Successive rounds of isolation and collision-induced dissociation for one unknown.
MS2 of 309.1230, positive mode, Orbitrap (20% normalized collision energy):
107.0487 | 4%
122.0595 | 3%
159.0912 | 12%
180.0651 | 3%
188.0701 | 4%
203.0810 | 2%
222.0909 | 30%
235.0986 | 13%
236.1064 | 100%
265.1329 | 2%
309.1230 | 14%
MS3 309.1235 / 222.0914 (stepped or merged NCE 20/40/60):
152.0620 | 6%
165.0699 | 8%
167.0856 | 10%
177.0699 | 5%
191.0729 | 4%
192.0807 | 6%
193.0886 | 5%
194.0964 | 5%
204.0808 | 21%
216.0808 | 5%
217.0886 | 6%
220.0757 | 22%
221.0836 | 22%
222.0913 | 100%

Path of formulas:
C18H17N2O3+, minus C3H5NO2 gives C15H12NO+
1. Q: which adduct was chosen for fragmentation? [M+H]+
2. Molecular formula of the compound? C18H16N2O3
3. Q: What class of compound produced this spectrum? Alkaloids and derivatives > Harmala alkaloids
4. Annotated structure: O=C(O)C1Cc2c([nH]c3ccccc23)C(c2ccc(O)cc2)N1
